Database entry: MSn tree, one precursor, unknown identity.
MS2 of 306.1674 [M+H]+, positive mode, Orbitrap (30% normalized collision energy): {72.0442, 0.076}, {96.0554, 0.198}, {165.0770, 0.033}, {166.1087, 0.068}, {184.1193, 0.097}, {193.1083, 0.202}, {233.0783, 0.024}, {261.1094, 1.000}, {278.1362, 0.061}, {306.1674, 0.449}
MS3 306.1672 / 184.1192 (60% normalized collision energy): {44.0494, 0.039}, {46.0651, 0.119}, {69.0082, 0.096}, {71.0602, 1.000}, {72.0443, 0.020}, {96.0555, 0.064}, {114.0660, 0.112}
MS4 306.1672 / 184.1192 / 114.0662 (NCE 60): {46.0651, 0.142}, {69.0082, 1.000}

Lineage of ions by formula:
C13H20N7O2+, minus C6H6N2O gives C7H14N5O+
FORMULA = C13H19N7O2
SMILES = CN(C)c1nc(Oc2ccc(OCC)nn2)nc(N(C)C)n1
